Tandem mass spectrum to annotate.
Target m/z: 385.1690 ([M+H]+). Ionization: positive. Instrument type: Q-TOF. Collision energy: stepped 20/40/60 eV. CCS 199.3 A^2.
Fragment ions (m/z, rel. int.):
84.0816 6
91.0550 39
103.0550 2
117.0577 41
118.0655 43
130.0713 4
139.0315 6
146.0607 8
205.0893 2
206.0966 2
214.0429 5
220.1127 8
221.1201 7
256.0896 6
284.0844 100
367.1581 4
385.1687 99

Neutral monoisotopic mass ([M+H]+): 385.1690 - 1.0073 = 384.1617 Da
How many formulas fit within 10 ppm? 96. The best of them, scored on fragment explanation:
C15H24F4N4OS +2.7 ppm, 81%
C13H27ClFN6O2P +3.0 ppm, 78%
C22H25ClN2O2 +3.3 ppm, 96%
C13H21FN10OS +3.3 ppm, 92%
C21H25N2O3P +3.8 ppm, 96%
On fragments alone C22H25ClN2O2 and C21H25N2O3P are a draw. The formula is C22H25ClN2O2 (+3.3 ppm, RDBE 11).
Main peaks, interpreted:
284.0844 C17H15ClNO+, loss of C5H11NO
221.1201 C16H15N+, loss of C6H11ClNO2
220.1127 C16H14N+, loss of C6H12ClNO2
146.0607 C9H8NO+, loss of C13H18ClNO
118.0655 C8H8N+, loss of C14H18ClNO2
117.0577 C8H7N+, loss of C14H19ClNO2
91.0550 C7H7+, loss of C15H19ClN2O2; benzyl/tropylium
Confirmed: c1ccc(C2CC(Nc3cccc(C(=O)N4CCCC(O)C4)c3)C2)c(Cl)c1 (C22H25ClN2O2).
